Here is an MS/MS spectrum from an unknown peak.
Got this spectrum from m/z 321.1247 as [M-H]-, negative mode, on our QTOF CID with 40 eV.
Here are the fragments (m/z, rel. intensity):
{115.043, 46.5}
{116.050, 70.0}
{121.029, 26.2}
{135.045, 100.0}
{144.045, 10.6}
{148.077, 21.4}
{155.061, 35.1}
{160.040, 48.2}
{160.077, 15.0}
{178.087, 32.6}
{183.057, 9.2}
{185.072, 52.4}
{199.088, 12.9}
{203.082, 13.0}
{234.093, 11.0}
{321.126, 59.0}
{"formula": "C19H18N2O3", "name": "3-[4-(1H-indole-4-carbonyl)morpholin-2-yl]phenol", "smiles": "O=C(c1cccc2[nH]ccc12)N1CCOC(c2cccc(O)c2)C1"}
